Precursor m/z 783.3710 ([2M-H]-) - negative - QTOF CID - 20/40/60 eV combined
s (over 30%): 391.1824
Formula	C19H28N4O3S
